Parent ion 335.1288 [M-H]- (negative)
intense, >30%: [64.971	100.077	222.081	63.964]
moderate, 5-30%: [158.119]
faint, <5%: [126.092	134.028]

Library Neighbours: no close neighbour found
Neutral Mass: 336.1355
Formula: C13H24N2O6S
Precursor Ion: C13H23N2O6S-
Fragments: 222.081 C8H16NO4S-, 158.119 C8H16NO2-, 100.077 C5H10NO-, 64.971 HO2S-, 63.964 O2S-
Smiles: COCCN(C1CCOCC1)S(=O)(=O)N1CCCC1C(=O)O
Name: 1-[(2-methoxyethyl)(oxan-4-yl)sulfamoyl]pyrrolidine-2-carboxylic acid
Instrument: Bruker timsTOF Pro 2
Collision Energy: 40 eV
Ccs: 173.1
